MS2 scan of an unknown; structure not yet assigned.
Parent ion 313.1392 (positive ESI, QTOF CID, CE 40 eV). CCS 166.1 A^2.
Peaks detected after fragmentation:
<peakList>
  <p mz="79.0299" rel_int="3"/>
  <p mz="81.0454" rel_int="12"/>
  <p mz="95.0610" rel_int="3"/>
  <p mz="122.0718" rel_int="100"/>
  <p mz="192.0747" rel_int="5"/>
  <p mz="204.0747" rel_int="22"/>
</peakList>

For [M+H]+ the neutral molecule weighs 313.1392 - 1.0073 = 312.1319.
Entry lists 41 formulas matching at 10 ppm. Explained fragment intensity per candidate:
C14H20N2O6 -0.7 ppm, 100%
C13H15F3N6 +2.9 ppm, 100%
C15H16N6O2 -5.0 ppm, 100%
Explained-intensity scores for C13H15F3N6 and C14H20N2O6 are indistinguishable; the molecular formula is C13H15F3N6 (+2.9 ppm, RDBE 8).
Main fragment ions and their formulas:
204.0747 C8H9F3N3+, loss of C5H7N3
192.0747 C7H9F3N3+, loss of C6H7N3
122.0718 C6H8N3+, loss of C7H8F3N3
81.0454 C4H5N2+, loss of C9H11F3N4
79.0299 C4H3N2+, loss of C9H13F3N4
Match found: C13H15F3N6 / CN(Cc1nnc2n1CCCC2C(F)(F)F)c1cnccn1
